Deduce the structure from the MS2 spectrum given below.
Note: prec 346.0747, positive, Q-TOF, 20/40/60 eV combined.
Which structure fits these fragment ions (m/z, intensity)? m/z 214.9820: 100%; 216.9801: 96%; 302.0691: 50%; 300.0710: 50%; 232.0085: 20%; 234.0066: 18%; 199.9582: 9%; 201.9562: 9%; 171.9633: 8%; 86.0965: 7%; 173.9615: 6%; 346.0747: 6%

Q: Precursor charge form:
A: [M+H]+
Q: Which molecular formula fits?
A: C13H20BrN3O3
Q: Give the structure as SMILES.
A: CCC(C)C(NC(=O)c1[nH]nc(C(C)C)c1Br)C(=O)O
